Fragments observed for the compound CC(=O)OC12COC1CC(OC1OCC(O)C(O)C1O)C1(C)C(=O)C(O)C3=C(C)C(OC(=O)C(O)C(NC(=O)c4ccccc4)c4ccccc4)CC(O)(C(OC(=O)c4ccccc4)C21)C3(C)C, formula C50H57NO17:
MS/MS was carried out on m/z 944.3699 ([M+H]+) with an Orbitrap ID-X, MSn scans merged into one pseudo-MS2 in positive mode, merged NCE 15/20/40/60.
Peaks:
44.0131/0.05,51.0229/0.39,53.0386/0.02,77.0385/0.34 <C6H5+>,79.0542/0.04 <C6H7+>,91.0542/0.17 <C7H7+>,95.0491/0.21 <C6H7O+>,105.0334/0.78 <C7H5O+>,105.0701/0.02,119.0492/0.02 <C8H7O+>,122.0599/0.37 <C7H8NO+>,136.0756/0.02,240.1020/0.07 <C15H14NO2+>,268.0970/0.03 <C16H14NO3+>,281.1540/0.03,286.1076/1.00 <C16H16NO4+>,309.1488/0.03,327.1593/0.05,345.1700/0.02,509.2174/0.04
